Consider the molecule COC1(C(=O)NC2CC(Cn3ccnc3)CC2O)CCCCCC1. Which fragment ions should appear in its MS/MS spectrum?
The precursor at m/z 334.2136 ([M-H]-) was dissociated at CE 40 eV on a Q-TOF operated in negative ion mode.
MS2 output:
M/Z	norm. int.	Ion
67.0309	1.00	C3H3N2-
138.0929	0.89	C8H12NO-
170.1180	0.32	C9H16NO2-
178.0975	0.03	C9H12N3O-
264.1608	0.05
302.1863	0.02	C17H24N3O2-
332.2000	0.04
334.2115	0.08	C18H28N3O3-
CCS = 186.9
